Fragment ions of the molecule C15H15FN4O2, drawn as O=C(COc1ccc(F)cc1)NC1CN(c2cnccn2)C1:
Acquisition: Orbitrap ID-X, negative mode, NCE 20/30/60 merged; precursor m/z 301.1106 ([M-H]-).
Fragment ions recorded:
111.025 100
168.046 76
110.041 24
136.056 15 C8H7FN-
243.104 12 C13H12FN4-
301.110 6 C15H14FN4O2-
94.040 3 C4H4N3-
151.019 3
